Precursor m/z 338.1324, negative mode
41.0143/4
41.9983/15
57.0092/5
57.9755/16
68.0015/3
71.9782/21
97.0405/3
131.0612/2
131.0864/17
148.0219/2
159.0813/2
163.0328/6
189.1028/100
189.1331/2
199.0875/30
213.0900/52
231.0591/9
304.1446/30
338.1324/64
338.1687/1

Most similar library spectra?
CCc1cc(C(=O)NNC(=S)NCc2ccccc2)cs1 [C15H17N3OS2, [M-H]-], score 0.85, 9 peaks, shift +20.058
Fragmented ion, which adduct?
[M-H]-
Possible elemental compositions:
C19H21N3OS (-2.5 ppm), C20H22NO2P (+2.5 ppm), C11H19F6N3O2 (+4.5 ppm); 27 CHNOPSFCl formulas within 5 ppm
So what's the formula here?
C19H21N3OS
Interpreted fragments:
189.1028 C11H13N2O-, 131.0864 C10H11-, 71.9782 CN2S-, 57.9755 CNS-, 41.9983 CNO-
Notable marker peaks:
41.9983 = cyanate
How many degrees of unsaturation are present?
11
Connectivity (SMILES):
Cc1ccc(C2CC2C(=O)NNC(=S)NCc2ccccc2)cc1
Instrument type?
Orbitrap ID-X, MSn scans merged into one pseudo-MS2
Energy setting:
merged NCE 20/30/40/60
